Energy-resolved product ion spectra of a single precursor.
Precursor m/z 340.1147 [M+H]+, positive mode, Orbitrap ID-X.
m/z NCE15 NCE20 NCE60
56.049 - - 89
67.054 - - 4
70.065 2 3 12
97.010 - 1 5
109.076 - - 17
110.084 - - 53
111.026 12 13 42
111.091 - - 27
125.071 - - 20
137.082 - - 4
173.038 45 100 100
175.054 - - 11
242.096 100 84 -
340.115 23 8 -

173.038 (C6H9N2O2S+) becomes the base peak at high energy, while 242.096 (C10H16N3O2S+) holds that role at low energy.
Main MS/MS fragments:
242.096 C10H16N3O2S+, 175.054 C6H11N2O2S+, 173.038 C6H9N2O2S+, 111.091 C6H11N2+, 111.026 C6H7S+, 110.084 C6H10N2+, 109.076 C6H9N2+, 70.065 C4H8N+
What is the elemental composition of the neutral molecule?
C15H21N3O2S2
What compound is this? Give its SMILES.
Cc1nn(C)c(C)c1S(=O)(=O)N(CCc1cccs1)C1CC1
